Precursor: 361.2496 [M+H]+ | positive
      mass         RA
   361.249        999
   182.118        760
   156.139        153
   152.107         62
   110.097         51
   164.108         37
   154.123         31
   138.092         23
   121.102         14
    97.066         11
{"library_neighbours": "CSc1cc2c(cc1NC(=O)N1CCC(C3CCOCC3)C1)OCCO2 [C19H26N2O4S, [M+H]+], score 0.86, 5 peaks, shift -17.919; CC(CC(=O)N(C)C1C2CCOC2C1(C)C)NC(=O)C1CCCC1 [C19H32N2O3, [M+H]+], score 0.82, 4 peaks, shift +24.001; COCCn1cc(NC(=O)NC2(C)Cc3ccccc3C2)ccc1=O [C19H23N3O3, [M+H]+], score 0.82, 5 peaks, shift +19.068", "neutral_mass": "360.2413", "formula": "C21H32N2O3", "precursor_ion": "C21H33N2O3+", "smiles": "CCCOc1cccc(CCNC(=O)N2CCCC3(CCOCC3)C2)c1", "instrument": "Bruker timsTOF Pro 2", "collision_energy": "20 eV", "ccs": "188.3"}
